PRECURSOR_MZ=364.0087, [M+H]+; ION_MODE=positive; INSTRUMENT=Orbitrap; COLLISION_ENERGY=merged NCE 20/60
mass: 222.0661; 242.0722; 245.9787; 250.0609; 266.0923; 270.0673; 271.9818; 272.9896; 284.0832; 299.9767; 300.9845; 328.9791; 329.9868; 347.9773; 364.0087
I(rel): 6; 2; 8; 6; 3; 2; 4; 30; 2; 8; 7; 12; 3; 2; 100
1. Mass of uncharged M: 363.0019
2. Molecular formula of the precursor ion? C15H12BrFN3O2+
3. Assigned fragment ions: 328.9791 C14H8BrN3O2+, 299.9767 C13H7BrN3O+, 266.0923 C15H12N3O2+, 250.0609 C14H8N3O2+
4. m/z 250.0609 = C14H8N3O2+
5. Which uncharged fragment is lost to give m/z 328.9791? CH4F
6. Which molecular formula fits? C15H11BrFN3O2
7. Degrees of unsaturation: 11
8. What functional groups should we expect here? phenol; methoxy; aniline nitrogen; benzene ring; pyrimidine; aryl fluoride; aryl bromide
9. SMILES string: COc1cc2c(Nc3ccc(Br)cc3F)ncnc2cc1O
